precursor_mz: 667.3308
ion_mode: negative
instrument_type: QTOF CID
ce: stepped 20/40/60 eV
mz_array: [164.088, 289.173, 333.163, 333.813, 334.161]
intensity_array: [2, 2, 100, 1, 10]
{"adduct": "[2M-H]-", "formula": "C18H23FN2O3", "precursor_ion": "C36H45F2N4O6-", "groups": "carboxylic acid, amide, aniline nitrogen, benzene ring, pyrrolidine, aryl fluoride", "smiles": "O=C(NC1CCC(C(=O)O)CC1)c1ccc(N2CCCC2)c(F)c1"}
